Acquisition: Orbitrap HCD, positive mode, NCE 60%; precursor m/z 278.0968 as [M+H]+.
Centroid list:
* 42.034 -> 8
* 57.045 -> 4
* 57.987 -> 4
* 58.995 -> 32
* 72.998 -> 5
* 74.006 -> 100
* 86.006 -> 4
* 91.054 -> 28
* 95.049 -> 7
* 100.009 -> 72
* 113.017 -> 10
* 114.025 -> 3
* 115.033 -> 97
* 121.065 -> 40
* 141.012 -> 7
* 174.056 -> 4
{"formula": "C13H15N3O2S", "smiles": "c1ccc(CNC(=O)c2cnc(NC)s2)cc1OC"}
